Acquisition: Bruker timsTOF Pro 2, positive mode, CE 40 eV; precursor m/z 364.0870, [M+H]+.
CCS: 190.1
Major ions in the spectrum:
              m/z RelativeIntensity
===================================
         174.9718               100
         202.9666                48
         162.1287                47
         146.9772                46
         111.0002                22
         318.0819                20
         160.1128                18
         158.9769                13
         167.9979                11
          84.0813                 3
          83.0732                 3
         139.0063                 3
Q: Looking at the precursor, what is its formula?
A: C19H20Cl2NO2+
Q: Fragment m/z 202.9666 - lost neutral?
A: C11H15N
Q: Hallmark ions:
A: 84.0813 = tetrahydropyridinium (piperidine type)
Q: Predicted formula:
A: C19H19Cl2NO2
Q: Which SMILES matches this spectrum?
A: O=C(O)C(c1ccc(Cl)c(Cl)c1)N1CCC(c2ccccc2)CC1
Q: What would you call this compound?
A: 2-(3,4-dichlorophenyl)-2-(4-phenylpiperidin-1-yl)acetic acid
